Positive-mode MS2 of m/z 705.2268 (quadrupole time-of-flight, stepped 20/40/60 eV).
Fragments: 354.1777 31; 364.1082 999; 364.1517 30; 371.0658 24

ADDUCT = [2M+Na]+
NEUTRAL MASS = 341.1198
FORMULA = C18H19N3O2S
